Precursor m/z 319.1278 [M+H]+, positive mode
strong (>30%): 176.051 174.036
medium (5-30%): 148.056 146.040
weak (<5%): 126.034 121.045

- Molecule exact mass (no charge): 318.1202
- Possible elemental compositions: C17H19FN2OS (+1.0 ppm), C12H14F4N6 (-3.4 ppm), C14H17F3N2O3 (+4.4 ppm), C13H19FN2O6 (-6.9 ppm), C14H23O6P (-8.5 ppm); 58 CHNOPSFCl formulas within 10 ppm
- Predicted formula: C17H19FN2OS
- MS2 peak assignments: 176.051 C10H7FNO+, 174.036 C10H5FNO+, 148.056 C9H7FN+, 146.040 C9H5FN+
- Any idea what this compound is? 5-fluoro-8-{3-[(methylsulfanyl)methyl]piperidine-1-carbonyl}isoquinoline
- Connectivity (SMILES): CSCC1CCCN(C(=O)c2ccc(F)c3ccncc23)C1
- Instrument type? Bruker timsTOF Pro 2
- CE: 40 eV
- CCS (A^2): 171.1
